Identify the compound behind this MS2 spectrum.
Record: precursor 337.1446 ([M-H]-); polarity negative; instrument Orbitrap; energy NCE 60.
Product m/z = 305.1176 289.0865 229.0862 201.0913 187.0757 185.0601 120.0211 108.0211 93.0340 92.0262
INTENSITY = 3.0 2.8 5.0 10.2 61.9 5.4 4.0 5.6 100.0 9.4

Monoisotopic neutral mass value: 338.1518
Composition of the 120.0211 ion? C7H4O2-
Formula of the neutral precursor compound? C21H22O4
What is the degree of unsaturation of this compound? 11
Which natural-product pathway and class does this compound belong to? Shikimates and Phenylpropanoids / Flavonoids
Proper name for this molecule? Licochalcone E
Any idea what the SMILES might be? C=C(C)C(C)c1cc(C=CC(=O)c2ccc(O)cc2)c(OC)cc1O
Most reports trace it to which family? Fabaceae
